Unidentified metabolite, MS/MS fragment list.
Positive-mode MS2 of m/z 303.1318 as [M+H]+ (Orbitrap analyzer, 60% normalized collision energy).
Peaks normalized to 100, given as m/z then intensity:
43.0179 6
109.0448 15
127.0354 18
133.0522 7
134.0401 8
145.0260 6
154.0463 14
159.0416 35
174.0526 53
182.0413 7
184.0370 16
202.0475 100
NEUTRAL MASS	302.1242
PRECURSOR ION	C14H18F3N2O2+
FRAGMENTS	202.0475 C9H7F3NO+; 184.0370 C9H5F3N+; 182.0413 C9H6F2NO+; 174.0526 C8H7F3N+; 159.0416 C8H6F3+; 154.0463 C8H6F2N+; 134.0401 C8H5FN+; 127.0354 C7H5F2+
FORMULA	C14H17F3N2O2
RDBE	6
GROUPS	amide, aniline nitrogen, benzene ring, trifluoromethyl
SMILES	CNc1ccc(C(F)(F)F)cc1C(=O)NC1(C)CCOC1
